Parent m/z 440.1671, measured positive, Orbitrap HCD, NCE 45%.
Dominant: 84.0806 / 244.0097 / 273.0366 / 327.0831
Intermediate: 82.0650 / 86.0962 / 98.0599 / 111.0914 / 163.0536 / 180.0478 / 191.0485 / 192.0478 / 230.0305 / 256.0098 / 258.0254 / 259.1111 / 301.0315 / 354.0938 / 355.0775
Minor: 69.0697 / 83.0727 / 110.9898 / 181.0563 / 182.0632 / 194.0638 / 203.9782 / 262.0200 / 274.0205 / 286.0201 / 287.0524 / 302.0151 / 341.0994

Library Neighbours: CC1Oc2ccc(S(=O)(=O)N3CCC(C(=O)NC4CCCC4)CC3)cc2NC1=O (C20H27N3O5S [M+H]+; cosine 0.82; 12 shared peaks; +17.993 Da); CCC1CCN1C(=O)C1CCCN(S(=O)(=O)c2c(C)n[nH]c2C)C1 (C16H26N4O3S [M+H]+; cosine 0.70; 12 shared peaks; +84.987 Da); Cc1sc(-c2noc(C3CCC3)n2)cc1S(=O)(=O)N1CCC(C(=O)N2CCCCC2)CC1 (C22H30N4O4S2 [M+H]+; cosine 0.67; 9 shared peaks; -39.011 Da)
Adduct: [M+H]+
Candidate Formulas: C20H29N3O4S2 (-0.3 ppm), C17H27F2N3O6S (+2.2 ppm), C22H30ClNO4S (+3.2 ppm), C28H22FNO3 (+3.3 ppm); 96 CHNOPSFCl formulas within 5 ppm
Formula: C20H29N3O4S2
Fragments: 355.0775 C15H19N2O4S2+; 354.0938 C15H20N3O3S2+; 327.0831 C14H19N2O3S2+; 259.1111 C11H19N2O3S+; 244.0097 C9H10NO3S2+; 191.0485 C6H11N2O3S+; 86.0962 C5H12N+; 84.0806 C5H10N+
Diagnostic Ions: 84.0806 = tetrahydropyridinium (piperidine type)
Rdbe: 8
Smiles: O=C(NC1CCCC1)C1CCN(S(=O)(=O)c2cc(C(=O)N3CCCC3)cs2)CC1
Name: N-CYCLOPENTYL-1-{[4-(PYRROLIDINE-1-CARBONYL)THIOPHEN-2-YL]SULFONYL}PIPERIDINE-4-CARBOXAMIDE
